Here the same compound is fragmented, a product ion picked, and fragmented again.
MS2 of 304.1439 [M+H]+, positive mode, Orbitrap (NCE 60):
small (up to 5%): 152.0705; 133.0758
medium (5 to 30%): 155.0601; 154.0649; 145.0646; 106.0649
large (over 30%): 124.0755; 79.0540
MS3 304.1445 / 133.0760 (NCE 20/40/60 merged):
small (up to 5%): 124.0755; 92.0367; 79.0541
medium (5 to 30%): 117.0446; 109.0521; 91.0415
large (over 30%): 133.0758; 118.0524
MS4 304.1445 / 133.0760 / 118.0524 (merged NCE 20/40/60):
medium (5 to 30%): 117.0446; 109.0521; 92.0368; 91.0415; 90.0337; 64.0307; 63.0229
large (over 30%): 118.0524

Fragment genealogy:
C19H18N3O+, minus C11H9NO gives C8H9N2+, minus CH3 gives C7H6N2+
Formula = C19H17N3O
Smiles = CCc1ccc(C(=O)NN=Cc2cccc3ccccc23)nc1
